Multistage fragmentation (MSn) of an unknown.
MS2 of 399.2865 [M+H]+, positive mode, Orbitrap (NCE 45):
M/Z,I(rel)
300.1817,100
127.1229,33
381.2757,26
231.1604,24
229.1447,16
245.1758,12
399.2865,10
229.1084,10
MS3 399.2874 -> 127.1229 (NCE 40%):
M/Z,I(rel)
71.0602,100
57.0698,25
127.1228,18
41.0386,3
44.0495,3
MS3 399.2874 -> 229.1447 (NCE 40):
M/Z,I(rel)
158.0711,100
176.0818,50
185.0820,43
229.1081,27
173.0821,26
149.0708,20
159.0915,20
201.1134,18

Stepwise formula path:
C22H35N6O+ -(C15H20N4O)-> C7H15N2+
C22H35N6O+ -(C9H18N2O)-> C13H17N4+
Chemical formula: C22H34N6O
Resolved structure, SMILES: CCN(CC)c1nc(C(=O)N2CCN(CC(C)C)CC2)nc2nc(C)cc(C)c12
Which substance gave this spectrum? N,N-DIETHYL-5,7-DIMETHYL-2-[4-(2-METHYLPROPYL)PIPERAZINE-1-CARBONYL]PYRIDO[2,3-D]PYRIMIDIN-4-AMINE
